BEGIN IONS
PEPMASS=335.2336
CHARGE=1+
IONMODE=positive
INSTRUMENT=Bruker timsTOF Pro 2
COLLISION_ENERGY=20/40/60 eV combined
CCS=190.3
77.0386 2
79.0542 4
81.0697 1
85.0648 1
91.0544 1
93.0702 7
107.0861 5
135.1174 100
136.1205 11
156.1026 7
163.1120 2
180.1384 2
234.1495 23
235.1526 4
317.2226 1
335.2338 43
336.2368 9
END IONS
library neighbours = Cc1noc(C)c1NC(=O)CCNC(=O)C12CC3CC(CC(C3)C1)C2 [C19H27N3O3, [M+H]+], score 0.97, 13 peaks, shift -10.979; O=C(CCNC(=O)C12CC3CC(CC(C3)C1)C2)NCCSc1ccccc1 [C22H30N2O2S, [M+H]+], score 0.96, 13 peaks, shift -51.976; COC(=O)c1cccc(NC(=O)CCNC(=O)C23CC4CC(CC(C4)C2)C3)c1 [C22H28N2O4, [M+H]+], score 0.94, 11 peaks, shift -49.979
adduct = [M+H]+
candidate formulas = C12H30N8OS (0.0 ppm), C19H30N2O3 (+2.0 ppm), C18H35ClO3 (-3.4 ppm), C14H28F2N6O (-8.8 ppm); 16 CHNOPSFCl formulas within 10 ppm
formula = C19H30N2O3
fragments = 234.1495 C14H20NO2+; 156.1026 C8H14NO2+; 135.1174 C10H15+; 107.0861 C8H11+; 93.0702 C7H9+
smiles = O=C(CCNC(=O)C12CC3CC(CC(C3)C1)C2)NCC1CCOC1
